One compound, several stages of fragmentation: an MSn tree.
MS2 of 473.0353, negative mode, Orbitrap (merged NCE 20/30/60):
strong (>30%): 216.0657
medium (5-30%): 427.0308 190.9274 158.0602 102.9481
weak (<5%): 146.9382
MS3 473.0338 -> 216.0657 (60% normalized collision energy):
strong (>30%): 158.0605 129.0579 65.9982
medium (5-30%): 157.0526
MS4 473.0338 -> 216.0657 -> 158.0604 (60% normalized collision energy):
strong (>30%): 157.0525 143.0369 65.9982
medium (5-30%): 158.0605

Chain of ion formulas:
C21H18BrN2O6- -(C9H8BrNO3)-> C12H10NO3- -(C2H2O2)-> C10H8NO-
1. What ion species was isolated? [M+HCOO]-
2. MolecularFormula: C20H17BrN2O4
3. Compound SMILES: Cc1ccc2nc(C(=O)OC)cc(OCC(=O)Nc3ccc(Br)cc3)c2c1
